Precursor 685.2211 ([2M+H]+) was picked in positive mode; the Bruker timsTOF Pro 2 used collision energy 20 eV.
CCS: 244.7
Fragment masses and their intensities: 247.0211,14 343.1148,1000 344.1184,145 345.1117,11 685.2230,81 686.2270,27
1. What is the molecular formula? C15H22N2O3S2
2. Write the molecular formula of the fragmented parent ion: C30H45N4O6S4+
